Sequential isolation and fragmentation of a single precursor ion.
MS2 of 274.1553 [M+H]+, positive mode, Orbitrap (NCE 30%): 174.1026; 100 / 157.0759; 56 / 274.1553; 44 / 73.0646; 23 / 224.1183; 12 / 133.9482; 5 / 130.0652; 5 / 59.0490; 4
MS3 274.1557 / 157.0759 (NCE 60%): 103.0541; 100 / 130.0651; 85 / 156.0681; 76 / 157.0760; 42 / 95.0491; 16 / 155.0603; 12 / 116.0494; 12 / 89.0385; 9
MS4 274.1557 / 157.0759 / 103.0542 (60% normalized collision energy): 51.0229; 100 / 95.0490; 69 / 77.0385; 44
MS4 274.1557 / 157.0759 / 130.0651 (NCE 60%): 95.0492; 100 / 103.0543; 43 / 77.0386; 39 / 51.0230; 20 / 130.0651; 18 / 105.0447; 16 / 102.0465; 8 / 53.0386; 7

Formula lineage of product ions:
C15H20N3O2+, minus C5H11NO2 gives C10H9N2+, minus C2H2N2 gives C8H7+
C15H20N3O2+, minus C5H11NO2 gives C10H9N2+, minus CHN gives C9H8N+
{"formula": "C15H19N3O2", "smiles": "O(C)CC(C)C(=O)NCc1ccccc1-n1ccnc1"}
